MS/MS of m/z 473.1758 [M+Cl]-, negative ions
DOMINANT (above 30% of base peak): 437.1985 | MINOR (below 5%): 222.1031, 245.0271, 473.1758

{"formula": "C27H26N4O2", "precursor_ion": "C27H26ClN4O2-", "fragments": "437.1985 C27H25N4O2-", "groups": "amide; methoxy; benzene ring; indole; imidazole", "smiles": "COCCn1cc(CC(=O)NC(c2ccccc2)c2nc3ccccc3[nH]2)c2ccccc21", "name": "N-[1H-benzimidazol-2-yl(phenyl)methyl]-2-[1-(2-methoxyethyl)-1H-indol-3-yl]acetamide", "instrument": "Orbitrap ID-X", "collision_energy": "NCE 15"}
